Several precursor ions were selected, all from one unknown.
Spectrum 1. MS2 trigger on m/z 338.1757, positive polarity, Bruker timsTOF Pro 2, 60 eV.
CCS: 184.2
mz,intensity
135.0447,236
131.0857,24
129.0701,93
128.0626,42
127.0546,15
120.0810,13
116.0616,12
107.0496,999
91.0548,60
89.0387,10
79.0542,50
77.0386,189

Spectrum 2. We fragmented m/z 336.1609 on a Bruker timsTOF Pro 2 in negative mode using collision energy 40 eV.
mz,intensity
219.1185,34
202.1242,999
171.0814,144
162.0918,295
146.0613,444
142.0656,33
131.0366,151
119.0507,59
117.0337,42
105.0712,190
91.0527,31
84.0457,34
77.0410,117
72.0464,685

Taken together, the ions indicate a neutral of 337.1684 from 338.1757 as [M+H]+; 337.1682 from 336.1609 as [M-H]-.
{"formula": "C21H23NO3", "fragments": "from the [M+H]+ precursor, 135.0447 C8H7O2+, 129.0701 C10H9+, 107.0496 C7H7O+, 91.0548 C7H7+, 77.0386 C6H5+", "smiles": "CN(Cc1ccc(C(=O)O)cc1)C(=O)CC1CCc2ccccc2C1"}
